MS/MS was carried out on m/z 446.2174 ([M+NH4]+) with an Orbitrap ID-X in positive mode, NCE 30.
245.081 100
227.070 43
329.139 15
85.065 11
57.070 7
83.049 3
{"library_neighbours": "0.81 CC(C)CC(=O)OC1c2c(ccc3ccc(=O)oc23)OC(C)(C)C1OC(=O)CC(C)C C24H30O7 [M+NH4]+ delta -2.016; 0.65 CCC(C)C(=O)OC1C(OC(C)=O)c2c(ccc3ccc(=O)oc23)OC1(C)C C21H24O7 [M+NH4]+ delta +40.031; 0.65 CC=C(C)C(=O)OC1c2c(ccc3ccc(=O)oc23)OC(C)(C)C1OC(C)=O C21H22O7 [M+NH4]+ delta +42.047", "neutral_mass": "428.1835", "formula": "C24H28O7", "diagnostic_ions": "57.070 = butyl cation", "class": "Phenylpropanoids and polyketides > Coumarins and derivatives > Pyranocoumarins", "smiles": "CC(C)=CC(=O)OC1c2c(ccc3ccc(=O)oc23)OC(C)(C)C1OC(=O)CC(C)C", "name": "[8,8-dimethyl-10-(3-methylbut-2-enoyloxy)-2-oxo-9,10-dihydropyrano[2,3-f]chromen-9-yl] 3-methylbutanoate", "reported_from": "Glehnia littoralis"}
